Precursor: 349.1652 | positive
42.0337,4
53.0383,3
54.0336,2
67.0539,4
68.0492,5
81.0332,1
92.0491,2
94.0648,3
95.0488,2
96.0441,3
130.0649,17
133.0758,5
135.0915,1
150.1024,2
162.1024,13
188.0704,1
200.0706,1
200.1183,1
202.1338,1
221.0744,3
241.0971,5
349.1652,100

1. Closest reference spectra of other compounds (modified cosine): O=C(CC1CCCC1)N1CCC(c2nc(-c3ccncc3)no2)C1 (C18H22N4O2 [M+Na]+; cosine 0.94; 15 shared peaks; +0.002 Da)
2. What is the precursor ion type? [M+H]+
3. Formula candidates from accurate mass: C20H28OS2 (-0.7 ppm), C11H26ClFN4O5 (+1.0 ppm), C12H21F5N4O2 (-1.6 ppm), C20H20N4O2 (-2.0 ppm), C15H23F3N4S (-4.7 ppm); 32 CHNOPSFCl formulas within 5 ppm
4. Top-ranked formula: C20H20N4O2
5. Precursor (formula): C20H21N4O2+
6. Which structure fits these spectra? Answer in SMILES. c1(N2C(=O)C3CN(c4cc(C)nc(C5CC5)n4)CC3C2=O)ccccc1
7. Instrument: Orbitrap ID-X
8. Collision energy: NCE 20/60/75 merged
